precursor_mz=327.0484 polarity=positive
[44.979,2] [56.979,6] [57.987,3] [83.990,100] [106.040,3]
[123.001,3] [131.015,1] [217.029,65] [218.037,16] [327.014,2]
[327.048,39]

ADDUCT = [M+H]+
CANDIDATE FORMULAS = C8H9F3N6O3S (+0.7 ppm), C14H10N6S2 (+0.9 ppm), C11H17ClFN2O2PS (-3.0 ppm), C21H10O2S (+3.0 ppm), C11H3FN10O2 (-4.1 ppm); 55 CHNOPSFCl formulas within 5 ppm
FORMULA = C14H10N6S2
FRAGMENTS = 218.037 C8H6N6S+, 217.029 C8H5N6S+
NAME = 3-(phenylsulfanylmethyl)-6-pyrazin-2-yl-[1,2,4]triazolo[3,4-b][1,3,4]thiadiazole
SMILES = c1ccc(SCc2nnc3sc(-c4cnccn4)nn23)cc1
INSTRUMENT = Orbitrap ID-X
COLLISION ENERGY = merged NCE 20/30/60
